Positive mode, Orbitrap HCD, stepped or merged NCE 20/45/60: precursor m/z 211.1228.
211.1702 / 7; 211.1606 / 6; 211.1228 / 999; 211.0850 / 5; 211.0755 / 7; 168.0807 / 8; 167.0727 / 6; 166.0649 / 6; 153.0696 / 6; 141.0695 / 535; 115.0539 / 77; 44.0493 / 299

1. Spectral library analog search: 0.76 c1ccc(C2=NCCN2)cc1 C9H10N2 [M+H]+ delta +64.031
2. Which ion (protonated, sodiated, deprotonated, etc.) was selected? [M+H]+
3. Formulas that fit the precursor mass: C14H14N2 (-0.8 ppm), C6H18N4O2S (+2.3 ppm)
4. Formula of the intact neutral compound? C14H14N2
5. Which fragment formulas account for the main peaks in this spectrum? 141.0695 C11H9+; 44.0493 C2H6N+
6. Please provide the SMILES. c1ccc2c(CC3=NCCN3)cccc2c1
7. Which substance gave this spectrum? naphazoline
